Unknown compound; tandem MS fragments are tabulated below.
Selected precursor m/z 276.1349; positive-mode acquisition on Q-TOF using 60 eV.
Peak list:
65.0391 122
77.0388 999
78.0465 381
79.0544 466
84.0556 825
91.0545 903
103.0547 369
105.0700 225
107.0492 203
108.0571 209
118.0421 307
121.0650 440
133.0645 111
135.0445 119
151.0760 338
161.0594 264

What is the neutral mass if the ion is [M+H]+? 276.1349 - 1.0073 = 275.1276 Da.
Formula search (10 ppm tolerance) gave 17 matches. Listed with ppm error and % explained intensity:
C14H17N3O3 +2.3 ppm, 100%
C9H18ClN7O +5.4 ppm, 92%
C8H18N7O2P +6.0 ppm, 100%
C12H14FN7 -6.7 ppm, 88%
Tied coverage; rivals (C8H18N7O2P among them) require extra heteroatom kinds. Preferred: C14H17N3O3, +2.3 ppm, RDBE 8.
Subformula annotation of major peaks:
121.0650 C8H9O+, loss of C6H9N3O2
91.0545 C7H7+, loss of C7H11N3O3; benzyl/tropylium
84.0556 C3H6N3+, loss of C11H12O3
79.0544 C6H7+, loss of C8H11N3O3
77.0388 C6H5+, loss of C8H13N3O3; phenyl
Bond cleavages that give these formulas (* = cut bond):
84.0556 *Nc1cc[nH]n1
Final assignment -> 3-(3,5-dimethoxyphenyl)-N-(1H-pyrazol-3-yl)propanamide, C14H17N3O3, COc1cc(CCC(=O)Nc2cc[nH]n2)cc(OC)c1
